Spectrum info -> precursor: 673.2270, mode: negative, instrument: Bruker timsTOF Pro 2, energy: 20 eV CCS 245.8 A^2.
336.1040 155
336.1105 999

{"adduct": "[2M-H]-", "neutral_mass": "337.1175", "formula": "C17H15N5O3", "rdbe": "13"}
